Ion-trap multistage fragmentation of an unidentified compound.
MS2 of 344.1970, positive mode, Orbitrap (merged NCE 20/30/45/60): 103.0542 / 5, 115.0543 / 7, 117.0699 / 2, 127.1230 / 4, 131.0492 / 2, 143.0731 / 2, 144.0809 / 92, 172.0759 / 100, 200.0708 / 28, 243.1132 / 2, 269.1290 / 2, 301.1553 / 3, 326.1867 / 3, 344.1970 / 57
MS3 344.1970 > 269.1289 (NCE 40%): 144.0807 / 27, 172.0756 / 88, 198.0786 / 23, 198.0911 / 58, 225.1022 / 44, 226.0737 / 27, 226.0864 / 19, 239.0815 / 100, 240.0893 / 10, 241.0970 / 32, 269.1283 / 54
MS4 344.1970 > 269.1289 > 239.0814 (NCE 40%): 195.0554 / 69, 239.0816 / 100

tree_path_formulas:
C19H26N3O3+ -(C3H9NO)-> C16H17N2O2+ -(C2H6)-> C14H11N2O2+
{"adduct": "[M+H]+", "formula": "C19H25N3O3", "smiles": "Cc1c(C(=O)N2CCN(CC(C)O)CC2)c2ccccc2n(C)c1=O"}
